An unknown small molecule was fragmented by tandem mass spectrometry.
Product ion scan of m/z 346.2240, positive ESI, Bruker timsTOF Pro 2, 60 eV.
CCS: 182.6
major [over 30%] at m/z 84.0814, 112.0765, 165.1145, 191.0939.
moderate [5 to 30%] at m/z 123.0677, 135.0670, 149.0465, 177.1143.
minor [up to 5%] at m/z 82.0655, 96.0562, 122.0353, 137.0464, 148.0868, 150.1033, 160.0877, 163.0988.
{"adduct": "[M+H]+", "neutral_mass": "345.2165", "precursor_ion": "C18H28N5O2+", "fragments": "191.0939 C9H11N4O+, 177.1143 C9H13N4+, 165.1145 C8H13N4+, 149.0465 C6H5N4O+, 135.0670 C6H7N4+, 123.0677 C5H7N4+, 112.0765 C6H10NO+, 84.0814 C5H10N+", "diagnostic_ions": "84.0814 = tetrahydropyridinium (piperidine type)", "formula": "C18H27N5O2", "rdbe": "8", "groups": "amide, aniline nitrogen, piperidine, pyrrolidine, pyrimidine", "name": "1-butanoyl-N-[4-(pyrrolidin-1-yl)pyrimidin-5-yl]piperidine-3-carboxamide", "smiles": "CCCC(=O)N1CCCC(C(=O)Nc2cncnc2N2CCCC2)C1"}
